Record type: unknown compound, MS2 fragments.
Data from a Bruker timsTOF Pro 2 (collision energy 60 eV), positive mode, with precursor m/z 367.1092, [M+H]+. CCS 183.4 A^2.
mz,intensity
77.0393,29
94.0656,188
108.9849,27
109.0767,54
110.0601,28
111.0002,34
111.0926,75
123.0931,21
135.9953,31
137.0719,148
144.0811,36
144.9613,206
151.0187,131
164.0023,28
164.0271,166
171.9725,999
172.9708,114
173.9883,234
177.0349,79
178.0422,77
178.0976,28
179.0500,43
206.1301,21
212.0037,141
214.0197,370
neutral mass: 366.1014
precursor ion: C17H21Cl2N4O+
fragments: 214.0197 C10H10Cl2N+; 173.9883 C7H6Cl2N+; 171.9725 C7H4Cl2N+; 144.9613 C6H3Cl2+; 94.0656 C6H8N+
formula: C17H20Cl2N4O
rdbe: 9
groups: aniline nitrogen, nitrile, urea, benzene ring, piperidine, pyrrolidine, aryl chloride
name: 4-cyano-N-[1-(2,4-dichlorophenyl)pyrrolidin-3-yl]piperidine-1-carboxamide
smiles: N#CC1CCN(C(=O)NC2CCN(c3ccc(Cl)cc3Cl)C2)CC1
